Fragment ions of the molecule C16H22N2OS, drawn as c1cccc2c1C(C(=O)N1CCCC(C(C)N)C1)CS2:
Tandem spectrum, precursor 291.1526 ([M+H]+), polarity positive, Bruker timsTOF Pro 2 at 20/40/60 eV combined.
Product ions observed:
91.055 37
112.113 33
135.027 100
206.064 3
262.127 5
274.126 46
291.153 76
